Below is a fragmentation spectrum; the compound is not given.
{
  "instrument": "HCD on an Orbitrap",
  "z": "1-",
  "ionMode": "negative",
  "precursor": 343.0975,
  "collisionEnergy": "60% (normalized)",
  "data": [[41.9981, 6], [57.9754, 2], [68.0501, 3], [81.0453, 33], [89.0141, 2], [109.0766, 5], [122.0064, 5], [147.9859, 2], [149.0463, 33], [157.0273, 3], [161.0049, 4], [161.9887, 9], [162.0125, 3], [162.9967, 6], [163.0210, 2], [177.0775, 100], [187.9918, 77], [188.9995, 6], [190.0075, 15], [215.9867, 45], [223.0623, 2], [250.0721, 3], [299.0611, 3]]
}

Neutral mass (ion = [M-H]-): 343.0975 + 1.0073 = 344.1048 Da.
Even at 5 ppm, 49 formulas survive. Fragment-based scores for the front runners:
C10H17ClN10S +0.3 ppm, 85%
C13H18FN4O4P -0.6 ppm, 94%
C14H18ClFN4O3 -1.1 ppm, 95%
C15H16N6O2S -2.2 ppm, 99%
Chosen: C15H16N6O2S. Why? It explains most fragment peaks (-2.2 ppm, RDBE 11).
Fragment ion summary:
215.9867 C9H2N3O2S-, loss of C6H13N3
190.0075 C8H4N3OS-, loss of C7H11N3O
187.9918 C8H2N3OS-, loss of C7H13N3O
81.0453 C4H5N2-, loss of C11H10N4O2S
41.9981 CNO-, loss of C14H15N5OS; cyanate
Which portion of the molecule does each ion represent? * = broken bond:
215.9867 *C(=O)Nc1nc(-c2c[nH]c(C(*)=O)c2)cs1
190.0075 *c1nc(-c2c[nH]c(C(N)=O)c2)cs1
81.0453 *c1cc(C)nn1*
This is N-[4-(5-carbamoyl-1H-pyrrol-3-yl)-1,3-thiazol-2-yl]-1-ethyl-3-methyl-1H-pyrazole-5-carboxamide (C15H16N6O2S): c1sc(NC(=O)c2cc(C)nn2CC)nc1-c1c[nH]c(C(N)=O)c1
